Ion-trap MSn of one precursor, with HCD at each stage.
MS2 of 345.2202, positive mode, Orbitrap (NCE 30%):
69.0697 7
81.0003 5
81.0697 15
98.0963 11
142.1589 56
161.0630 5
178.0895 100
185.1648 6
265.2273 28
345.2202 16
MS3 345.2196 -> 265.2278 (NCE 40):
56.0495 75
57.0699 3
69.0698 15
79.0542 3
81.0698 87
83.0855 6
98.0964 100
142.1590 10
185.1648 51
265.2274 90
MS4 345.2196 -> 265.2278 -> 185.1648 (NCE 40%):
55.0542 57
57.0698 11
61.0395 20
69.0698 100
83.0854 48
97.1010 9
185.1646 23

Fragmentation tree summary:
C17H33N2O3S+ -(CH4O2S)-> C16H29N2O+ -(C6H8)-> C10H21N2O+
Ionized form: [M+H]+
Molecular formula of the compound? C17H32N2O3S
Proposed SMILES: C1CCCC(C)C1CCNC(=O)NC1CCCC(S(C)(=O)=O)C1
